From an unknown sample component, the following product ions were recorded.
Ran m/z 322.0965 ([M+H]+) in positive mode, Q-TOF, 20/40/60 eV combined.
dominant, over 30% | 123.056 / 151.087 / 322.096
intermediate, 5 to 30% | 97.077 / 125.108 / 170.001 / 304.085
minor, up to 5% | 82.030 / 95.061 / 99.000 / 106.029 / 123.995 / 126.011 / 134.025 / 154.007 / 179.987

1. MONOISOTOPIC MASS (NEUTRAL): 321.0880
2. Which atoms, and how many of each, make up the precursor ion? C15H17ClN3O3+
3. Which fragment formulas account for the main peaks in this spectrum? 304.085 C15H15ClN3O2+; 170.001 C7H5ClNO2+; 151.087 C8H11N2O+; 134.025 C7H4NO2+; 125.108 C7H13N2+; 123.056 C6H7N2O+; 106.029 C6H4NO+; 97.077 C5H9N2+
4. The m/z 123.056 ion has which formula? C6H7N2O+
5. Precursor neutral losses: H2O (water) to 304.085
6. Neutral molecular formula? C15H16ClN3O3
7. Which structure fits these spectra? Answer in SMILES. CCn1nc(C)c(C(=O)Nc2ccc(Cl)c(C(=O)O)c2)c1C
8. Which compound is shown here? 2-chloro-5-(1-ethyl-3,5-dimethyl-1H-pyrazole-4-amido)benzoic acid
